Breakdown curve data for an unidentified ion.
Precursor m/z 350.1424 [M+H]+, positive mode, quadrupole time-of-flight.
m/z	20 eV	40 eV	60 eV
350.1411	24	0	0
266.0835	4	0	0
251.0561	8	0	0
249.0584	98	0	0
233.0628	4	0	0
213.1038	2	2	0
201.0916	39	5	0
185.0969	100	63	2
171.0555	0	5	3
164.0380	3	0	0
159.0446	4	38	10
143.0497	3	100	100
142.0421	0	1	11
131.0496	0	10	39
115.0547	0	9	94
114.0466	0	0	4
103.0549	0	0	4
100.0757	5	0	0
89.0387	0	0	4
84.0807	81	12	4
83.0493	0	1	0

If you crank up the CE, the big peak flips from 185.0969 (C13H13O+) to 143.0497 (C10H7O+).
Annotated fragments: 249.0584 C13H13O3S+, 185.0969 C13H13O+, 143.0497 C10H7O+, 142.0421 C10H6O+, 115.0547 C9H7+, 84.0807 C5H10N+. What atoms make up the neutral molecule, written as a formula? C18H23NO4S. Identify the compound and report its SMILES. CCCOc1ccc2cc(S(=O)(=O)NCC3CCCO3)ccc2c1.
